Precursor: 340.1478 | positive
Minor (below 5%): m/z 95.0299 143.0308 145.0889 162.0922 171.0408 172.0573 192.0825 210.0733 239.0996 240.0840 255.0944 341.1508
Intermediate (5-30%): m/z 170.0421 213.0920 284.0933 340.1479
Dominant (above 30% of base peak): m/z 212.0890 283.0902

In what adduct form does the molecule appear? [M+H]+
Which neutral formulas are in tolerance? C11H22F5N3OS (+0.4 ppm), C16H19F2N3O3 (+3.2 ppm), C14H21F4N3S (+3.8 ppm), C12H18FN9S (+4.5 ppm); 49 CHNOPSFCl formulas within 10 ppm
Which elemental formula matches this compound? C16H19F2N3O3
2D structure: O=C(NC1CCCN(c2ccc(OC(F)F)cc2)C1=O)N1CCC1
Instrument: Bruker timsTOF Pro 2
Which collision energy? stepped 20/40/60 eV
Collision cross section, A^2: 179.9
